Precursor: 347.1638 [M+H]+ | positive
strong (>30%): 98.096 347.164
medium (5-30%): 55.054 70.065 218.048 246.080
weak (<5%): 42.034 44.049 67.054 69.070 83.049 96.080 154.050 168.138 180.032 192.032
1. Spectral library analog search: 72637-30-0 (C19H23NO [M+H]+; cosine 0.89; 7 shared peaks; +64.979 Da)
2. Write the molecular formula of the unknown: C18H23ClN4O
3. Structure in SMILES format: Clc1cnc2nc(NC3CCN(CC4CCOC4)CC3)ccc2c1
4. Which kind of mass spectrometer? Orbitrap ID-X
5. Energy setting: stepped or merged NCE 20/45/60
